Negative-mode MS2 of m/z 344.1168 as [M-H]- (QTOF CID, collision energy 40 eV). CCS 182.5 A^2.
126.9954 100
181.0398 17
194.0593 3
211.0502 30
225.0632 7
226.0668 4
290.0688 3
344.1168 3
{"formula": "C18H20ClN3O2", "precursor_ion": "C18H19ClN3O2-", "rdbe": "10", "smiles": "C1Cc2nn(C)c(NC(=O)c3c(Cl)cccc3OCC3CC3)c2C1", "name": "2-chloro-6-(cyclopropylmethoxy)-N-{2-methyl-2H,4H,5H,6H-cyclopenta[c]pyrazol-3-yl}benzamide"}
